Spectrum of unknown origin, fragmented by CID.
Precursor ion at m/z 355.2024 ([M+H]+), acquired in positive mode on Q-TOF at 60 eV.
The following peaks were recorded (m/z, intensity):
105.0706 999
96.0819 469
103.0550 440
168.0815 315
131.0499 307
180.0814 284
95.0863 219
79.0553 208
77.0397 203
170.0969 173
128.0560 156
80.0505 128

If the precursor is [M+H]+, then M = 355.2024 - 1.0073 = 354.1951 Da.
44 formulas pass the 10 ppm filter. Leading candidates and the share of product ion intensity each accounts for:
C14H26N8OS +0.3 ppm, 85%
C21H26N2O3 +2.2 ppm, 96%
C19H23FN6 -4.8 ppm, 88%
C14H23FN8O2 +6.6 ppm, 85%
C19H25F3N2O +9.1 ppm, 85%
Result: C21H26N2O3 explains the most MS/MS signal at +2.2 ppm, RDBE 10.
Candidate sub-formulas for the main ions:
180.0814 C13H10N+, loss of C8H17NO3
168.0815 C12H10N+, loss of C9H17NO3
105.0706 C8H9+, loss of C13H18N2O3
103.0550 C8H7+, loss of C13H20N2O3
96.0819 C6H10N+, loss of C15H17NO3
95.0863 C7H11+, loss of C14H16N2O3
79.0553 C6H7+, loss of C15H20N2O3
Assign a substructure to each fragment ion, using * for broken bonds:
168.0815 *c1cccn1CCc1ccccc1
105.0706 *CCc1ccccc1
103.0550 *CCc1ccccc1
96.0819 *CC1CCCN(*)C1
Correct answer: O=C(O)CCC1CCCN(C(=O)c2cccn2CCc2ccccc2)C1 with formula C21H26N2O3
